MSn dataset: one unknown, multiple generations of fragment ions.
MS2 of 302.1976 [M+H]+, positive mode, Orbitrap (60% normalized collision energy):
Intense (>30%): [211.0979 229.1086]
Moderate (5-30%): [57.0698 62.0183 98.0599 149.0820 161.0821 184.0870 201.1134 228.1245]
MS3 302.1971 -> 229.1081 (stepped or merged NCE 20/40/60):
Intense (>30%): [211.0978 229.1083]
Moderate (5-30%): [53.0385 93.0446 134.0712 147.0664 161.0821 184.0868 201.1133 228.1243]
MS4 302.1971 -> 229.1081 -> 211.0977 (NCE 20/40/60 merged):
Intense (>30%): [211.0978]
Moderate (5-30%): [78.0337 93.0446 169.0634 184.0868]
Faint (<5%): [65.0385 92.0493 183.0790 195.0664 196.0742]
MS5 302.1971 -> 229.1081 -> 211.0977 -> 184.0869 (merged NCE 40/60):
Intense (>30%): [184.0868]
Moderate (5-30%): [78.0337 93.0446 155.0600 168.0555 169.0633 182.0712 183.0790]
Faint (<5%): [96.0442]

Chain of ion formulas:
C16H24N5O+ -(C4H11N)-> C12H13N4O+ -(H2O)-> C12H11N4+ -(CHN)-> C11H10N3+
Question: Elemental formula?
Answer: C16H23N5O
Question: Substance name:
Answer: N-tert-butyl-1-{3-methyl-3H-imidazo[4,5-b]pyridin-2-yl}pyrrolidine-3-carboxamide
Question: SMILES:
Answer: Cn1c(N2CCC(C(=O)NC(C)(C)C)C2)nc2cccnc21
